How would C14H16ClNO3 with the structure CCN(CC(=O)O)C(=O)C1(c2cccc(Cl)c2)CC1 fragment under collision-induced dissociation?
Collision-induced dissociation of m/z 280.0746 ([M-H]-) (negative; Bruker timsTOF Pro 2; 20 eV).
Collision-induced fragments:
- S over 30%: 208.0533 / 280.0751 / 207.0462 / 236.0845
- W up to 5%: 124.0763 / 151.0303
Ion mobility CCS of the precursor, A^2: 168.0
